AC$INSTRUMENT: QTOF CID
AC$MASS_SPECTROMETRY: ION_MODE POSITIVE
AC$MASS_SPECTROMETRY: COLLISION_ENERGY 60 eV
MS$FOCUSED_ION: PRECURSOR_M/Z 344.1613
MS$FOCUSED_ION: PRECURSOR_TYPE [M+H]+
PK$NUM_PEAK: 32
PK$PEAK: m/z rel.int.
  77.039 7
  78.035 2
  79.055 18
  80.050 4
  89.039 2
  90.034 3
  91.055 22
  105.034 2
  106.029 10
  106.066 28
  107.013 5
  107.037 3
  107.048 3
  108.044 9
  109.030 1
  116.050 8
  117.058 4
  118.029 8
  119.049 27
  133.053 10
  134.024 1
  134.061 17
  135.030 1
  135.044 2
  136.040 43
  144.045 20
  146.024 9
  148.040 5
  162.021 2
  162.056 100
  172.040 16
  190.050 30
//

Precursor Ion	C18H22N3O4+
Formula	C18H21N3O4
Rdbe	10
Smiles	CC1Oc2c(cccc2C(=O)N2CCC(N3CCCC3=O)C2)NC1=O
